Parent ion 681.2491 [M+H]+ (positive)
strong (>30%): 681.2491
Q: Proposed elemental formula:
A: C44H32N4O4
Q: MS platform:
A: Orbitrap ID-X
Q: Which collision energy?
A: NCE 20
